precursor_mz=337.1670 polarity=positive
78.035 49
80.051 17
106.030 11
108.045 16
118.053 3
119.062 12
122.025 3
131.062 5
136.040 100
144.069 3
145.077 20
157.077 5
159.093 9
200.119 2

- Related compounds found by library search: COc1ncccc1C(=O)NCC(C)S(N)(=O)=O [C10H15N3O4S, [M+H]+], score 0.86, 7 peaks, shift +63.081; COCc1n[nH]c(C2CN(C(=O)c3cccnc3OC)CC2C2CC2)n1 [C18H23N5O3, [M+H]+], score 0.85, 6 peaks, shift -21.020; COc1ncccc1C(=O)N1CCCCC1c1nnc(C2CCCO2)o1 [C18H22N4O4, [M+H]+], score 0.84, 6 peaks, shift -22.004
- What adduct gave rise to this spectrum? [M+H]+
- Monoisotopic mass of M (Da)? 336.1586
- Possible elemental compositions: C16H21FN4O3 (-0.1 ppm), C9H21FN10OS (-2.2 ppm), C19H20N4O2 (+3.3 ppm); 41 CHNOPSFCl formulas within 10 ppm
- Assigned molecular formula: C19H20N4O2
- Formula, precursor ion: C19H21N4O2+
- Give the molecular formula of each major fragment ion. 159.093 C10H11N2+; 145.077 C9H9N2+; 136.040 C7H6NO2+; 119.062 C7H7N2+; 108.045 C6H6NO+; 106.030 C6H4NO+; 80.051 C5H6N+; 78.035 C5H4N+
- Which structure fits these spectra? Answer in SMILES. COc1ncccc1C(=O)N1CCC(c2c[nH]c3ncccc23)CC1
- What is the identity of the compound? 2-methoxy-3-(4-{1H-pyrrolo[2,3-b]pyridin-3-yl}piperidine-1-carbonyl)pyridine
- Instrument: Bruker timsTOF Pro 2
- Collision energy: 60 eV
- Collision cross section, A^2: 188.2
